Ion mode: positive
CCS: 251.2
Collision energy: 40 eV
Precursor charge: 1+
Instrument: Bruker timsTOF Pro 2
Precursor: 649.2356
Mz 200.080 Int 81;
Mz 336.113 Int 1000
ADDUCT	[2M+Na]+
FORMULA	C17H16FN3O2
SMILES	N#CCCCOc1cccnc1NC(=O)Cc1ccccc1F
